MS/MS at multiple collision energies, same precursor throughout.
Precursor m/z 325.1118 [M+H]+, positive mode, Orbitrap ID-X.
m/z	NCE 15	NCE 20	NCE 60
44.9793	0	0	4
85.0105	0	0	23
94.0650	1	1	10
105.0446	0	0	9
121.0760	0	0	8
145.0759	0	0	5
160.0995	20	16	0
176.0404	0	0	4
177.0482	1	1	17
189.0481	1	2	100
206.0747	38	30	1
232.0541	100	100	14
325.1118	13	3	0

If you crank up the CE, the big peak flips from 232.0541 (C11H10N3OS+) to 189.0481 (C10H9N2S+).
Question: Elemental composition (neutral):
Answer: C17H16N4OS
Question: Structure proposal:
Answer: O=C(NCCc1csc(-c2ccccn2)n1)Nc1ccccc1
